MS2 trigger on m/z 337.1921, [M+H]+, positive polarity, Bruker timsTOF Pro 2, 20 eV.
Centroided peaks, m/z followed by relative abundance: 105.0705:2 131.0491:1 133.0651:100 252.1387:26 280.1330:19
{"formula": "C21H24N2O2", "rdbe": "11", "smiles": "Cc1ccc(C(=O)NC(Cc2ccccc2)C(=O)NC2CC2)c(C)c1"}
